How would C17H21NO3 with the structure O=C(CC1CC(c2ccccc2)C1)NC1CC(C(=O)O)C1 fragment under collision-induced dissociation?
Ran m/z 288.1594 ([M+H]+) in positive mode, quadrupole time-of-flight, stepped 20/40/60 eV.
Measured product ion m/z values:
70.065 29 C4H8N+
91.055 999 C7H7+
98.060 770 C5H8NO+
116.070 253 C5H10NO2+
128.063 40 C10H8+
129.070 44 C10H9+
131.085 38 C10H11+
145.101 95 C11H13+
155.086 66 C12H11+
173.096 320 C12H13O+
270.149 169 C17H20NO2+
288.159 46 C17H22NO3+
